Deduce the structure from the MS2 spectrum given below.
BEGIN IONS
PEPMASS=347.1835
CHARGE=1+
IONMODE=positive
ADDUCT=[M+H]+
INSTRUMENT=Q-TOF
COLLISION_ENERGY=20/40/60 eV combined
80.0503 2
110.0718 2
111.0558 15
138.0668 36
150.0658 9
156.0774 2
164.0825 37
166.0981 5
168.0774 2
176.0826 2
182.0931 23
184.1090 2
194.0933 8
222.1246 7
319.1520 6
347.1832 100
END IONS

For [M+H]+ the neutral molecule weighs 347.1835 - 1.0073 = 346.1762.
Note: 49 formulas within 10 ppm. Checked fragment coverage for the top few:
C13H23FN6O4 -0.7 ppm, 100%
C16H22N6O3 +2.6 ppm, 100%
C14H24F2N6S +3.2 ppm, 100%
C10H23N10O2P +5.5 ppm, 100%
C15H26N2O7 +6.4 ppm, 99%
Tie-break: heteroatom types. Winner C16H22N6O3 (+2.6 ppm, RDBE 9); runner-up C13H23FN6O4 needs more element kinds.
With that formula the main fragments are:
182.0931 C8H12N3O2+, loss of C8H11N3O
164.0825 C8H10N3O+, loss of C8H13N3O2
150.0658 C7H8N3O+, loss of C9H15N3O2
138.0668 C6H8N3O+, loss of C10H15N3O2
111.0558 C5H7N2O+, loss of C11H16N4O2
Portions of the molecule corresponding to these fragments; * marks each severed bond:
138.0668 *CNc1nccn(C)c1=O
111.0558 *c1nccn(C)c1=O
Candidate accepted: CCOc1cc(N2CCOC(CNc3nccn(C)c3=O)C2)ncn1, C16H22N6O3.
